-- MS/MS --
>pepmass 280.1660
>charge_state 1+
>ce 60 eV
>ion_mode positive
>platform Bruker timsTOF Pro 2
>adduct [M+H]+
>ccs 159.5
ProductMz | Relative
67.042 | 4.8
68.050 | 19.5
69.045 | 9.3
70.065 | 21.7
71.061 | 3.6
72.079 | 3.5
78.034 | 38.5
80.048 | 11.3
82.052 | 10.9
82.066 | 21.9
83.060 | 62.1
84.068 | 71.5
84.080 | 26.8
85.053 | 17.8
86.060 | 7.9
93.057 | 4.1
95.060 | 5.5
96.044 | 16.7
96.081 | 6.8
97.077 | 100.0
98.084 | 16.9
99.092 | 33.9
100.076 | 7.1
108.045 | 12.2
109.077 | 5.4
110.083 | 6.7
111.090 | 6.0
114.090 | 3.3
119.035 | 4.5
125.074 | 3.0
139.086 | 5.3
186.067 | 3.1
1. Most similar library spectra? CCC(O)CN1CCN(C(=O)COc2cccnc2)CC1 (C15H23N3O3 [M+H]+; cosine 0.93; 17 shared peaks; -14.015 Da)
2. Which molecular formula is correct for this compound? C14H21N3O3
3. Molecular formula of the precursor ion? C14H22N3O3+
4. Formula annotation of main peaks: 99.092 C5H11N2+; 97.077 C5H9N2+; 84.068 C4H8N2+; 83.060 C4H7N2+; 78.034 C5H4N+
5. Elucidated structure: CC(O)CN1CCN(C(=O)COc2cccnc2)CC1
